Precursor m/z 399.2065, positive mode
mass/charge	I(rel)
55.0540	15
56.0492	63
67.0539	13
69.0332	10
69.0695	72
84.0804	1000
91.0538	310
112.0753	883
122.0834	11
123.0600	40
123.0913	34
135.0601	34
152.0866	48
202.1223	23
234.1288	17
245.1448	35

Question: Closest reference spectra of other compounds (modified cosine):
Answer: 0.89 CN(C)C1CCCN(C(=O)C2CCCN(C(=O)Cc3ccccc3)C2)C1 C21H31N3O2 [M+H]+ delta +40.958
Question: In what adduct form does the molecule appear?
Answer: [M+H]+
Question: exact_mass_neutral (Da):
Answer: 398.2006
Question: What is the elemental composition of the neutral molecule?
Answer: C23H27FN2O3
Question: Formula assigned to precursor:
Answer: C23H28FN2O3+
Question: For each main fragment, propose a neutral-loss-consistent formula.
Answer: 112.0753 C6H10NO+; 91.0538 C7H7+; 84.0804 C5H10N+; 69.0695 C5H9+; 56.0492 C3H6N+
Question: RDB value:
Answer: 11
Question: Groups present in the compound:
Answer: amide; alcohol; benzene ring; piperidine; aryl fluoride
Question: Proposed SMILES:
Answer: CC(O)(CNC(=O)C1CCCN(C(=O)Cc2ccccc2)C1)c1ccc(F)cc1
Question: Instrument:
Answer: Orbitrap ID-X
Question: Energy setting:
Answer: 60% (normalized)
